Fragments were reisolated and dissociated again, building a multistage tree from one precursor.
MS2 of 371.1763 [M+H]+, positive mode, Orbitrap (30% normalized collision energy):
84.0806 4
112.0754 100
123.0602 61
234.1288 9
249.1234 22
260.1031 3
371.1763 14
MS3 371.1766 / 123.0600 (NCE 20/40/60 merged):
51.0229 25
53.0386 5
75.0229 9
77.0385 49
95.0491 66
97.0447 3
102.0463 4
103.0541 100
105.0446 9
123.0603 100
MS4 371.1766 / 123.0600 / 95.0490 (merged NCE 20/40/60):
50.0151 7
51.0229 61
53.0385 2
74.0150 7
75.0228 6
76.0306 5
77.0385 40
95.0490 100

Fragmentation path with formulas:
C21H24FN2O3+, minus C13H16N2O3 gives C8H8F+
Write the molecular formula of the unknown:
C21H23FN2O3
Structure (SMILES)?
CC(c1ccccc1F)N1CCC(C(=O)Nc2ccc3c(c2)OCO3)CC1
